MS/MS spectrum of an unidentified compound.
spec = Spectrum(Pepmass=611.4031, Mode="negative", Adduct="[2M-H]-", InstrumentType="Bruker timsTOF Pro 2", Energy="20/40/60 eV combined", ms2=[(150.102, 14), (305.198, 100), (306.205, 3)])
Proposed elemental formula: C16H26N4O2
2D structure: CC(NC(=O)Nc1cnc(C(C)(C)C)nc1)C1CCOCC1
